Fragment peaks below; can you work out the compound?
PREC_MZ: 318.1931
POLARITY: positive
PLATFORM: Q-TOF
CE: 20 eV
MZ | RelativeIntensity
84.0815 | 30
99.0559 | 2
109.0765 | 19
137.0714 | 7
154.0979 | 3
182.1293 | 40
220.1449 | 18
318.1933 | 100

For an [M+H]+ ion, the uncharged species has mass 318.1931 - 1.0073 = 317.1858 Da.
For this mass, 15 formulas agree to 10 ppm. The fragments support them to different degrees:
C13H24FN5O3 -1.6 ppm, 85%
C16H23N5O2 +2.0 ppm, 100%
C11H24ClN9 +4.7 ppm, 100%
C11H21F2N9 -9.4 ppm, 100%
C14H22F3N5 +9.8 ppm, 100%
Fragment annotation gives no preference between C16H23N5O2 and C11H24ClN9; C16H23N5O2 is the formula (+2.0 ppm, RDBE 8).
Reading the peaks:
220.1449 C12H18N3O+, loss of C4H6N2O
182.1293 C9H16N3O+, loss of C7H8N2O
137.0714 C7H9N2O+, loss of C9H15N3O
109.0765 C6H9N2+, loss of C10H15N3O2
84.0815 C5H10N+, loss of C11H14N4O2
Fragmentation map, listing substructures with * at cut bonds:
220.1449 *C1CCCC1NC(=O)Cc1c(C)n[nH]c1C
182.1293 *NC1CCCC1Oc1cnn(C)c1
137.0714 *C(=O)Cc1c(C)n[nH]c1C
109.0765 *Cc1c(C)n[nH]c1C
Candidate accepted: Cc1n[nH]c(C)c1CC(=O)NC1CCCC1Oc1cnn(C)c1, C16H23N5O2.
